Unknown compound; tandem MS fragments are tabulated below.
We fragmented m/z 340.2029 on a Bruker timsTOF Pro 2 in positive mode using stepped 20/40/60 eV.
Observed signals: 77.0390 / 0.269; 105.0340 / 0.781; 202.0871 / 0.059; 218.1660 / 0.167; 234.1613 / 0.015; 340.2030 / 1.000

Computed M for [M+H]+: 340.2029 - 1.0073 = 339.1956
29 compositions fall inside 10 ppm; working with C20H25N3O2 (+2.8 ppm; RDBE 10).
The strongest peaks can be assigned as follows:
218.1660 C13H20N3+, loss of C7H6O2
202.0871 C12H12NO2+, loss of C8H14N2
105.0340 C7H5O+, loss of C13H21N3O; benzoyl
77.0390 C6H5+, loss of C14H21N3O2; phenyl
Hit: 1-benzoyl-N-[(1-cyanocyclohexyl)methyl]pyrrolidine-3-carboxamide, C20H25N3O2, N#CC1(CNC(=O)C2CCN(C(=O)c3ccccc3)C2)CCCCC1
